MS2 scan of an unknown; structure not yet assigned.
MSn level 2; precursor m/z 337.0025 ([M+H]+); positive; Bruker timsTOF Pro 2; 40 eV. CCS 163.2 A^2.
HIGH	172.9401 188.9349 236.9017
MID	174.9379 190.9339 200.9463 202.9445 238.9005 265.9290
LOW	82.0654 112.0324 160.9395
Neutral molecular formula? C11H14BrFN2O2S. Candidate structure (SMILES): NC1CCN(S(=O)(=O)c2ccc(F)cc2Br)CC1.
